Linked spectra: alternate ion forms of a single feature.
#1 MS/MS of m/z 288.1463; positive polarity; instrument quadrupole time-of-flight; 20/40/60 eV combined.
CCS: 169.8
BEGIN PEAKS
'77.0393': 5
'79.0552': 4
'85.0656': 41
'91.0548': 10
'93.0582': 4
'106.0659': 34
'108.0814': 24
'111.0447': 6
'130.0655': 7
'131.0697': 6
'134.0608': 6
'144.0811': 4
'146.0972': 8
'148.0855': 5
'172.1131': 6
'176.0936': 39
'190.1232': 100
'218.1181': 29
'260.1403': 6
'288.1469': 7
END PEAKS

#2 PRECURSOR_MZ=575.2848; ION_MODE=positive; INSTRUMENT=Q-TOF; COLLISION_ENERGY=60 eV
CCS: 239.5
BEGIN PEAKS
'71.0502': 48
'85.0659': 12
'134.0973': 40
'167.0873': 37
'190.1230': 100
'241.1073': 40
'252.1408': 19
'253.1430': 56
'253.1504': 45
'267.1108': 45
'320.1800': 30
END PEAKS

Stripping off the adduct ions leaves 287.1390 from 288.1463 as [M+H]+, 287.1388 from 575.2848 as [2M+H]+.
Best-fit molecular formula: C14H17N5O2. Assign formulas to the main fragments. from the [2M+H]+ precursor, 241.1073 C13H13N4O+; 190.1230 C12H16NO+; 134.0973 C9H12N+; 85.0659 C5H9O+; 71.0502 C4H7O+. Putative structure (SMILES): O=C(Nc1cccc(Cc2nn[nH]n2)c1)C1CCCCO1.
